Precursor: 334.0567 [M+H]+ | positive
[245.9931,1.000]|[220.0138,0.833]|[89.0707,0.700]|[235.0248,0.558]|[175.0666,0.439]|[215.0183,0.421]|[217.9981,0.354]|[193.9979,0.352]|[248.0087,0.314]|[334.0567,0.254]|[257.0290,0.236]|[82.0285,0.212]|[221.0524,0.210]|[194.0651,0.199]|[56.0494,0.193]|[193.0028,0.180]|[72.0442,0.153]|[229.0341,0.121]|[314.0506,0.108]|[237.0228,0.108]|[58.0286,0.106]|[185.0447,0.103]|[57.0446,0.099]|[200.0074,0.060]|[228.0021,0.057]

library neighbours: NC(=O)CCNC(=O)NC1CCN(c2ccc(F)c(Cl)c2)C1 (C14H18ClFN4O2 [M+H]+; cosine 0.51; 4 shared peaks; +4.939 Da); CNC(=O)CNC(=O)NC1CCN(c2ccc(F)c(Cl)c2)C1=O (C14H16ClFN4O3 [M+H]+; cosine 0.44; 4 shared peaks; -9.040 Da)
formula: C13H11ClF3N3O2
precursor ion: C13H12ClF3N3O2+
fragments: 314.0506 C13H11ClF2N3O2+, 193.9979 C7H4ClF3N+
smiles: Cn1c(Nc2ccc(Cl)c(C(F)(F)F)c2)cc(=O)n(C)c1=O
instrument: Orbitrap ID-X
collision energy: NCE 60%
